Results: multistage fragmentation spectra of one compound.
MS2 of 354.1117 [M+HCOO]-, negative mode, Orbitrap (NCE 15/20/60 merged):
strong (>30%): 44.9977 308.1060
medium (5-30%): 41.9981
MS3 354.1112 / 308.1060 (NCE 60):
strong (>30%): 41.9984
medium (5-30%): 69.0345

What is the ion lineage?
C17H21ClNO5-, minus CH2O2 gives C16H19ClNO3-
Question: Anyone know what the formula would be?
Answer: C16H20ClNO3
Question: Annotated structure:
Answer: C1CC1(C(=O)NCC1(O)CCOCC1)c1ccc(Cl)cc1
